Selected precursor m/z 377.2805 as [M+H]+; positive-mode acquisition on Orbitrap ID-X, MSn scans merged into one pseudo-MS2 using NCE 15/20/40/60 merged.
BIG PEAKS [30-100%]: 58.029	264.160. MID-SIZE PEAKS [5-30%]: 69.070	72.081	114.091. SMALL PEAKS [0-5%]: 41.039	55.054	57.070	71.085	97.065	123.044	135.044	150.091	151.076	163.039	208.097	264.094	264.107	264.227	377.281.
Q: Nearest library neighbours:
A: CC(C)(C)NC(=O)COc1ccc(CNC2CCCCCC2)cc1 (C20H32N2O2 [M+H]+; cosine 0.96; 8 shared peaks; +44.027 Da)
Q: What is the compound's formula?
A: C22H36N2O3
Q: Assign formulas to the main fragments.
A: 264.160 C15H22NO3+, 114.091 C6H12NO+, 72.081 C4H10N+, 69.070 C5H9+, 58.029 C2H4NO+
Q: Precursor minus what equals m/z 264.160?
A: C7H15N
Q: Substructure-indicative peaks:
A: 57.070 = butyl cation
Q: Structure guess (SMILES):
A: CCOc1cc(CNC2CCC(C)CC2)ccc1OCC(=O)NC(C)(C)C
